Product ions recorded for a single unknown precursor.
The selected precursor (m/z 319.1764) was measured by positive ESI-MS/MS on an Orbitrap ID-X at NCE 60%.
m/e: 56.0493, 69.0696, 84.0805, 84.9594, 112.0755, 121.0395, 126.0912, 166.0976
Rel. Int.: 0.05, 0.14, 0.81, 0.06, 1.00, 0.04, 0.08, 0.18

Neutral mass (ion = [M+H]+): 319.1764 - 1.0073 = 318.1691 Da.
5 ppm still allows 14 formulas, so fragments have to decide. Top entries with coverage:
C16H22N4O3 -0.2 ppm, 98%
C9H22N10OS -2.4 ppm, 98%
C11H23ClN8O +2.5 ppm, 96%
C10H23N8O2P +3.0 ppm, 98%
C9H19FN10O2 +4.6 ppm, 98%
Equal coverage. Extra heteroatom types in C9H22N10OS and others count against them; C16H22N4O3 stands (-0.2 ppm, RDBE 8).
MS2 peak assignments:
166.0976 C8H12N3O+, loss of C8H11NO2
126.0912 C7H12NO+, loss of C9H11N3O2
112.0755 C6H10NO+, loss of C10H13N3O2
84.0805 C5H10N+, loss of C11H13N3O3; tetrahydropyridinium (piperidine type)
69.0696 C5H9+, loss of C11H14N4O3
Hence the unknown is CC(=O)N1CCCC(C(=O)Nc2cc(C(=O)N(C)C)ccn2)C1, corresponding to C16H22N4O3.
